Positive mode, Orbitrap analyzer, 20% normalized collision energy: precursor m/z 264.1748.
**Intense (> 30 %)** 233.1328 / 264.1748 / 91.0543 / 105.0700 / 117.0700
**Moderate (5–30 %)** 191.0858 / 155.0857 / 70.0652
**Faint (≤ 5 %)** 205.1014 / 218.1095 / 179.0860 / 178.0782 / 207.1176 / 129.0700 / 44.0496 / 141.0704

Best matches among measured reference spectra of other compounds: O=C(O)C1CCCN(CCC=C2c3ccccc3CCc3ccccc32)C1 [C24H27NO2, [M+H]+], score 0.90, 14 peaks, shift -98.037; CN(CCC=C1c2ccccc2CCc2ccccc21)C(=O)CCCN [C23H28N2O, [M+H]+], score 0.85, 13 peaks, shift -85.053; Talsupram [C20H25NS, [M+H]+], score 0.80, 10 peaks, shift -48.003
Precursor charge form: [M+H]+
What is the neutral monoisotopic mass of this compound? 263.1674
Formula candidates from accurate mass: C19H21N (+0.5 ppm), C9H19F2N7 (+2.0 ppm), C11H25N3O2S (+2.9 ppm), C16H22FNO (-3.9 ppm)
Which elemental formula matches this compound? C19H21N
What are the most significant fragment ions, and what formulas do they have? 233.1328 C18H17+; 105.0700 C8H9+; 91.0543 C7H7+
What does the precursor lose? CH5N (methylamine) to 233.1328
What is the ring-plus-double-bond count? 10
Inferred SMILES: CNCCC=C1c2ccccc2CCc2ccccc21
So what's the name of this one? nortriptyline
